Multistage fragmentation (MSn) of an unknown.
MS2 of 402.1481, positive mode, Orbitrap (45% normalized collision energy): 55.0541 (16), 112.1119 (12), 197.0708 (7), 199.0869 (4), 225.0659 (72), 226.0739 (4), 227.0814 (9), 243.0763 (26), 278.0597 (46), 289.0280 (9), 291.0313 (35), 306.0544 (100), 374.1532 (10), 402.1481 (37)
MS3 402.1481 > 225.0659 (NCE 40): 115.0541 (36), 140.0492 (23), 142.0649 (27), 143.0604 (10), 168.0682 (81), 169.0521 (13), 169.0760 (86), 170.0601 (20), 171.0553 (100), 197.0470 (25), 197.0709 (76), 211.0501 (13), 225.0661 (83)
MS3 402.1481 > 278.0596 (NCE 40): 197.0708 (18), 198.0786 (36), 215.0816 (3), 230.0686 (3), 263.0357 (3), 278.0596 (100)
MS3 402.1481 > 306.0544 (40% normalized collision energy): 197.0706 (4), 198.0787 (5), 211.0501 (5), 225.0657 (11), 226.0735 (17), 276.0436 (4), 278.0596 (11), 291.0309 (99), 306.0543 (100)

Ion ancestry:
C20H24N3O4S+ -(C7H15NO2S)-> C13H9N2O2+
C20H24N3O4S+ -(C8H12O)-> C12H12N3O3S+
C20H24N3O4S+ -(C7H12)-> C13H12N3O4S+
{"adduct": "[M+H]+", "formula": "C20H23N3O4S", "smiles": "CN1C(=O)c2cc(S(=O)(=O)NC3CCCCCC3)ccc2Oc2cccnc21"}
